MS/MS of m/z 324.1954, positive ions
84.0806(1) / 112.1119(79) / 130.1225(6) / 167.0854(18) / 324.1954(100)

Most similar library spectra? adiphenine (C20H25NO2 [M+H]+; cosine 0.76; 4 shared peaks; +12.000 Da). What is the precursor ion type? [M+H]+. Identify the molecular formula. C21H25NO2. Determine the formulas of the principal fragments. 167.0854 C13H11+, 130.1225 C7H16NO+, 112.1119 C7H14N+. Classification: Benzenoids > Benzene and substituted derivatives > Diphenylmethanes. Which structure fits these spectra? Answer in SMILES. CCN1CCCC(OC(=O)C(c2ccccc2)c2ccccc2)C1. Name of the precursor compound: piperidolate. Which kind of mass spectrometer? Orbitrap ID-X. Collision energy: NCE 20%.
